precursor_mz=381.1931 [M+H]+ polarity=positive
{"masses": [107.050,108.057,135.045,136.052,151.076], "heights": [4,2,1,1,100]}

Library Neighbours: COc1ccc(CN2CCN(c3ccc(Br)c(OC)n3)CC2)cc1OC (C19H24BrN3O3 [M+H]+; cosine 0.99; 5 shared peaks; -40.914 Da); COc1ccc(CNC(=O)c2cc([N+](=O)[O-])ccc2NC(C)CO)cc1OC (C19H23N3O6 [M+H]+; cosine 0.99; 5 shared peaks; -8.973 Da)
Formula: C21H24N4O3
Fragments: 151.076 C9H11O2+; 107.050 C7H7O+
Groups: amide, methoxy, benzene ring, pyrazole
Smiles: COc1ccc(Cn2ncc(C)c2NC(=O)c2cccn2C2CC2)cc1OC
Instrument: Bruker timsTOF Pro 2
Collision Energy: 40 eV
Ccs: 200.1
